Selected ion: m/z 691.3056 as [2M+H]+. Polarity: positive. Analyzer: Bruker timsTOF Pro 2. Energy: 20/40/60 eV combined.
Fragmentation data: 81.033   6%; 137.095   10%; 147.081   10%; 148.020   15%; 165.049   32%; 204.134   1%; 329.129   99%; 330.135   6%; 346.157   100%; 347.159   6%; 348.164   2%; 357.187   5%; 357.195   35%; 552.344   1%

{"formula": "C18H20FN3O3", "fragments": "329.129 C18H18FN2O3+; 148.020 C8H3FNO+; 147.081 C10H11O+", "smiles": "N#Cc1c(F)cccc1C(=O)N1CCC(C2OCCC2C(N)=O)CC1", "name": "(2R,3S)-2-[1-(2-cyano-3-fluorobenzoyl)piperidin-4-yl]oxolane-3-carboxamide"}
